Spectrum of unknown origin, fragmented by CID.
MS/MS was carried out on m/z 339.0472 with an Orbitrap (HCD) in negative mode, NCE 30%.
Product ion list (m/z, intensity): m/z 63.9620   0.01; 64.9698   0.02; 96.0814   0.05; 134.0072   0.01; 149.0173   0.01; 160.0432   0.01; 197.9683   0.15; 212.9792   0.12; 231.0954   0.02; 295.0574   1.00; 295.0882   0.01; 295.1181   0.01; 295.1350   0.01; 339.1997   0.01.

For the [M-H]- case the neutral comes to 339.0472 + 1.0073 = 340.0545 Da.
Considering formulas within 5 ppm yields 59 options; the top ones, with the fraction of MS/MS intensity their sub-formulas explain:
C10H12F3N4O4P -1.0 ppm, 94%
C11H12ClF3N4O3 -1.5 ppm, 94%
C14H16N2O4S2 -2.0 ppm, 98%
C8H15F3N2O7S -2.1 ppm, 97%
Formula C14H16N2O4S2 matches the most product ion signal (-2.0 ppm, 8 rings plus double bonds).
Reading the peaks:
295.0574 C13H15N2O2S2-, loss of carbon dioxide (CO2)
212.9792 C7H5N2O2S2-, loss of C7H10O2
197.9683 C7H4NO2S2-, loss of C7H11NO2
96.0814 C6H10N-, loss of C8H5NO4S2
Possible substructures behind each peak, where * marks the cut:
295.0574 *C1CCN(S(=O)(=O)c2cnc3ccsc3c2)C1CC
212.9792 *N(*)S(=O)(=O)c1cnc2ccsc2c1
197.9683 *S(=O)(=O)c1cnc2ccsc2c1
96.0814 *C1CCN(*)C1CC
Identified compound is 2-ethyl-1-{thieno[3,2-b]pyridine-6-sulfonyl}pyrrolidine-3-carboxylic acid; C14H16N2O4S2; CCC1C(C(=O)O)CCN1S(=O)(=O)c1cnc2ccsc2c1
